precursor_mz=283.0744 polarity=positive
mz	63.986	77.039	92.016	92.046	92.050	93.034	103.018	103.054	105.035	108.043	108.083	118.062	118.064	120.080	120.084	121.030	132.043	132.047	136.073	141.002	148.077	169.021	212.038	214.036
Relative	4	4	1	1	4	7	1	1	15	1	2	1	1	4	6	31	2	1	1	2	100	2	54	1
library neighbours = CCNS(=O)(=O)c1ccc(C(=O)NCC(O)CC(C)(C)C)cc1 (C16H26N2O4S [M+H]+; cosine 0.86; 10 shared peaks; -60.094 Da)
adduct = [M+H-CH3OH]+
neutral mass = 314.0936
formula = C13H18N2O5S
diagnostic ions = 105.035 = benzoyl; 77.039 = phenyl
groups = ester, amide, methoxy, sulfonamide, benzene ring
smiles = CCNS(=O)(=O)c1ccc(C(=O)NCCC(=O)OC)cc1
name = methyl 3-{[4-(ethylsulfamoyl)phenyl]formamido}propanoate
instrument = Bruker timsTOF Pro 2
collision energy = 40 eV
ccs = 168.5
